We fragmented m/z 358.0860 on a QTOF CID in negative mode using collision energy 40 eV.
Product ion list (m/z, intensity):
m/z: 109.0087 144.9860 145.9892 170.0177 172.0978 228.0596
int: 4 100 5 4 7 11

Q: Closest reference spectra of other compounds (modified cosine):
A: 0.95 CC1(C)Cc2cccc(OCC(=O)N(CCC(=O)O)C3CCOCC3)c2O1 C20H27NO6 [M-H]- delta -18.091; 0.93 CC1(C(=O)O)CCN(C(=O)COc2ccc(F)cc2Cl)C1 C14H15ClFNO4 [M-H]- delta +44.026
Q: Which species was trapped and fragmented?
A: [M-H]-
Q: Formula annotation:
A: C16H19ClFNO5
Q: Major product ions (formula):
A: 228.0596 C11H12ClFNO-, 172.0978 C8H14NO3-, 144.9860 C6H3ClFO-
Q: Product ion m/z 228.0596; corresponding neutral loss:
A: C5H6O4
Q: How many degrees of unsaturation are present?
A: 7
Q: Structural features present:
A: carboxylic acid, amide, benzene ring, aryl fluoride, aryl chloride
Q: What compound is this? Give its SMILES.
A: O=C(O)CCN(C(=O)COc1ccc(F)c(Cl)c1)C1CCOCC1
